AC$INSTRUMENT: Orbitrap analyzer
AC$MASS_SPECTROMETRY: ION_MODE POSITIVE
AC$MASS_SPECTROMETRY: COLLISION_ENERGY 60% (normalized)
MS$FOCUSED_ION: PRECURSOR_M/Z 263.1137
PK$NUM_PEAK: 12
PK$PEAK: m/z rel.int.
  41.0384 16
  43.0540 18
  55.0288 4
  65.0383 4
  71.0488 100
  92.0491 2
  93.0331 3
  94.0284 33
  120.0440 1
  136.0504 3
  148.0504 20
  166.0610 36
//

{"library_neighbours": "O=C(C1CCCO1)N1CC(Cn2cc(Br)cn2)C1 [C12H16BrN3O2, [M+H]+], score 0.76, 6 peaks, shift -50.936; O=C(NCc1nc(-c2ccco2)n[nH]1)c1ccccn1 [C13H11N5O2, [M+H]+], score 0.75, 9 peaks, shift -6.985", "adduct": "[M+H]+", "neutral_mass": "262.1066", "formula": "C12H14N4O3", "smiles": "O=C(NCc1nc(-c2ccco2)n[nH]1)C1CCCO1"}
